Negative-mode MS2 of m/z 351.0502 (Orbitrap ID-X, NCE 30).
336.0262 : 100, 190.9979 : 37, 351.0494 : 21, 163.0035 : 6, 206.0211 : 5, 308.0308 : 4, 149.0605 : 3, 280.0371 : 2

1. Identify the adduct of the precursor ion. [M-H]-
2. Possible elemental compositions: C13H13N4O6P (+0.6 ppm), C19H12O7 (-2.3 ppm), C9H14Cl2N8O3 (+2.5 ppm); 72 CHNOPSFCl formulas within 5 ppm
3. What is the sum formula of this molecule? C19H12O7
4. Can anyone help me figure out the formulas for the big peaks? 336.0262 C18H8O7-, 308.0308 C17H8O6-, 206.0211 C10H6O5-, 190.9979 C9H3O5-, 163.0035 C8H3O4-, 149.0605 C9H9O2-
5. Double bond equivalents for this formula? 14
6. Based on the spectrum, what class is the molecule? Hydroxycoumarins
7. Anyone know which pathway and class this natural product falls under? Shikimates and Phenylpropanoids / Coumarins / Simple coumarins
8. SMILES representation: COc1cc2cc(Oc3ccc4ccc(=O)oc4c3)c(=O)oc2cc1O
9. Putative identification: Daphnoretin
10. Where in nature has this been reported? Wikstroemia indica, Stellera chamaejasme, Securigera varia, among others
